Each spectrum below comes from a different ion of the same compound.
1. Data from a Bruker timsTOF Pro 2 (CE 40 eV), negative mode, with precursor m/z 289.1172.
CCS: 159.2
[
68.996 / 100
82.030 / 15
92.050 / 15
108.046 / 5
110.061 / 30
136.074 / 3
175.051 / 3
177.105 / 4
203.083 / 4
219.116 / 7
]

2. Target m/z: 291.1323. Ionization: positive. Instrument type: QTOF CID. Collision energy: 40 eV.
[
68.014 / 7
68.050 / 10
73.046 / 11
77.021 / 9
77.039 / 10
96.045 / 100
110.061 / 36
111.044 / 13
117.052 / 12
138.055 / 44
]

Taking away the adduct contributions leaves 290.1245 from 289.1172 as [M-H]-, 290.1250 from 291.1323 as [M+H]+.
{"formula": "C13H17F3N2O2", "fragments": "from the [M+H]+ precursor, 138.055 C7H8NO2+; 117.052 C6H7F2+; 77.021 C3H3F2+; 68.050 C4H6N+", "smiles": "CCc1noc(C)c1C(=O)NC(C)(C1CC1)C(F)(F)F", "name": "N-(2-cyclopropyl-1,1,1-trifluoropropan-2-yl)-3-ethyl-5-methyl-1,2-oxazole-4-carboxamide"}
